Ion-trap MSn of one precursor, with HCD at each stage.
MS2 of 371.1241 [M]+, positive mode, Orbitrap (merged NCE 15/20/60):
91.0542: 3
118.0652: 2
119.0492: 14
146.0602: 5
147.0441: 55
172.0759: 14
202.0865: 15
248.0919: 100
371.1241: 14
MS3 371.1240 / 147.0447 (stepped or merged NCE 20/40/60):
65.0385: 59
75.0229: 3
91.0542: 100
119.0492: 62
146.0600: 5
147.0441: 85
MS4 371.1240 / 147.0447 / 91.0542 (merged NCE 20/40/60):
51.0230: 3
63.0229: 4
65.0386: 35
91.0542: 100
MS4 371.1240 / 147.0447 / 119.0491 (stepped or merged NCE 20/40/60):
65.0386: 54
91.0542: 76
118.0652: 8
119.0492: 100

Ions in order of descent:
C19H19N2O6+, minus C10H12N2O4 gives C9H7O2+, minus C2O2 gives C7H7+
C19H19N2O6+, minus C10H12N2O4 gives C9H7O2+, minus CO gives C8H7O+
formula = C19H19N2O6+
smiles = c1(C(=O)O)ccc[n+](CCC(NC(=O)C=Cc2ccc(O)cc2)C(=O)O)c1
